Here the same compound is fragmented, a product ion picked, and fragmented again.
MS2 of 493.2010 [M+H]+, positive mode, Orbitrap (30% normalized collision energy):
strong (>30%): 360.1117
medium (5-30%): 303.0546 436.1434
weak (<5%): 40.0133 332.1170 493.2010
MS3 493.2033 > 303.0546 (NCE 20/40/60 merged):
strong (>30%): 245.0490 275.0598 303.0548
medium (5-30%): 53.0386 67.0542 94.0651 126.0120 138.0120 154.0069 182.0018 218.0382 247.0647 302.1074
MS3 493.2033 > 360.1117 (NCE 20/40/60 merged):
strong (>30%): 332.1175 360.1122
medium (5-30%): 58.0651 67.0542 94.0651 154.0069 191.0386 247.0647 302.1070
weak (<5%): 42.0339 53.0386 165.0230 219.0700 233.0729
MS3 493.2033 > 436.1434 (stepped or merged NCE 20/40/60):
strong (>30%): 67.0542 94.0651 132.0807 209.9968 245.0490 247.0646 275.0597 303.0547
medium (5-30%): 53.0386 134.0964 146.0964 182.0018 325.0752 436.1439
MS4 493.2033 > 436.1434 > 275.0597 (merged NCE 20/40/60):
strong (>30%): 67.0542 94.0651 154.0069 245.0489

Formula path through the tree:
C25H29N6O3S+ -(C12H18N2)-> C13H11N4O3S+
C25H29N6O3S+ -(C9H11N)-> C16H18N5O3S+
C25H29N6O3S+ -(C3H7N)-> C22H22N5O3S+ -(C10H11NO)-> C12H11N4O2S+
Q: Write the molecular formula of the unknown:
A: C25H28N6O3S
Q: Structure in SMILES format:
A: O=C(NC1CC1)C1CCCN(c2nc3ncn(CC(=O)N4CCc5ccccc5C4)c(=O)c3s2)C1
